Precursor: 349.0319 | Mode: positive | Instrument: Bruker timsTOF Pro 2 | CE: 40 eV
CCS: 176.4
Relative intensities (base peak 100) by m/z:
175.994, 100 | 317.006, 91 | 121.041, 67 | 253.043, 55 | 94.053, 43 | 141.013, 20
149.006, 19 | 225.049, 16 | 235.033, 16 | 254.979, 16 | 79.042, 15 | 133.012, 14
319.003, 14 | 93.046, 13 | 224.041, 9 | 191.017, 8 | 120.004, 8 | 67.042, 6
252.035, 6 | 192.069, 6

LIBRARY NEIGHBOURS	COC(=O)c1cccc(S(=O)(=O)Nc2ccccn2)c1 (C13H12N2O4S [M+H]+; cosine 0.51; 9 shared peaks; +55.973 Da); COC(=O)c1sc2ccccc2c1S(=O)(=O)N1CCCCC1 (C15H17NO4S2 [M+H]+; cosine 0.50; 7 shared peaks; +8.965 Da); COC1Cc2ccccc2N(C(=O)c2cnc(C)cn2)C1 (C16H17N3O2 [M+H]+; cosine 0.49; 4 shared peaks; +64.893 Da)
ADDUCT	[M+H]+
CANDIDATE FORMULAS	C15H12N2O4S2 (+2.2 ppm), C18H11F3S2 (-2.3 ppm), C7H13F5N2O4S2 (+2.7 ppm), C9H17ClN2O6S2 (+8.5 ppm); 141 CHNOPSFCl formulas within 10 ppm
FORMULA	C15H12N2O4S2
FRAGMENTS	317.006 C14H9N2O3S2+, 175.994 C9H4O2S+, 149.006 C8H5OS+, 141.013 C5H5N2OS+, 94.053 C5H6N2+
GROUPS	ester, methoxy, sulfonamide, benzene ring, pyridine, thiophene
SMILES	COC(=O)c1sc2ccccc2c1S(=O)(=O)Nc1cccnc1
